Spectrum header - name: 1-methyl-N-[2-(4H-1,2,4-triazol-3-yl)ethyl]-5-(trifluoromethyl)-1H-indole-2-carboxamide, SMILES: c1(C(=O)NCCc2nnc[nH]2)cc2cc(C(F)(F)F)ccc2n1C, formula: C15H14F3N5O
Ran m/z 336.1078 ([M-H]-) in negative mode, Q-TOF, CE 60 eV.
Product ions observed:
strong (>30%): 82.041 196.039
medium (5-30%): 137.048 138.036 158.041 178.048 184.038 198.054
weak (<5%): 68.995 138.033 145.026 158.044
